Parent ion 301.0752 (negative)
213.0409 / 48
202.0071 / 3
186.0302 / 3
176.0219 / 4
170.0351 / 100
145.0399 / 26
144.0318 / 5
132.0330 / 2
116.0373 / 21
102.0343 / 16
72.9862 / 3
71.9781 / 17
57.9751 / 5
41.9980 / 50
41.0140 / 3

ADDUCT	[M-H]-
CANDIDATE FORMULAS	C11H20F2O3S2 (+0.9 ppm), C11H18ClF3N2S (-2.2 ppm), C13H16ClFN2O3 (-2.9 ppm), C14H14N4O2S (-4.2 ppm), C14H20ClO3P (-4.6 ppm); 24 CHNOPSFCl formulas within 5 ppm
FORMULA	C14H14N4O2S
FRAGMENTS	213.0409 C10H5N4O2-; 41.9980 CNO-
DIAGNOSTIC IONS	41.9980 = cyanate
SMILES	c1cccc2c(=O)n3[nH]c(SCCCC)nc(=O)c3nc12
INSTRUMENT	Orbitrap ID-X
COLLISION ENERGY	NCE 60%
